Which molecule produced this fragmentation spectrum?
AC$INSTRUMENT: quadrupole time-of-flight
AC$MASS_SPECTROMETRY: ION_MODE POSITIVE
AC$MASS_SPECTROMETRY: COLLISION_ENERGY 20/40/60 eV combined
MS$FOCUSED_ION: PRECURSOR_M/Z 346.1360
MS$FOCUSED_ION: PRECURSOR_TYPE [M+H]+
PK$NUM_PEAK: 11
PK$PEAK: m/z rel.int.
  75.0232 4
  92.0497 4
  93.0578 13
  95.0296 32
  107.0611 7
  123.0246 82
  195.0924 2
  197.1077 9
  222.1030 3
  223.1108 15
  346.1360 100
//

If [M+H]+ is correct, the neutral compound is 346.1360 - 1.0073 = 345.1287 Da.
Q: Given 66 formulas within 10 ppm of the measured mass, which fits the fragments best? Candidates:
C18H17F2N3O2 -0.5 ppm, 100%
C19H21FNO2P -1.9 ppm, 100%
C21H16FN3O +2.8 ppm, 100%
C11H14F3N9O +4.0 ppm, 100%
Same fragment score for C21H16FN3O and C18H17F2N3O2; reported formula C21H16FN3O (error +2.8 ppm, RDBE 15).
What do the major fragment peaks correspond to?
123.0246 C7H4FO+, loss of C14H13N3
95.0296 C6H4F+, loss of C15H13N3O
93.0578 C6H7N+, loss of C15H10FN2O
92.0497 C6H6N+, loss of C15H11FN2O
75.0232 C6H3+, loss of C15H14FN3O
Explained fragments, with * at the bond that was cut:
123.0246 *C(=O)c1ccc(F)cc1
95.0296 *c1ccc(F)cc1
75.0232 *c1ccccc1
Everything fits Cc1cccn2c(NC(=O)c3ccc(F)cc3)c(-c3ccccc3)nc12, a C21H16FN3O molecule.
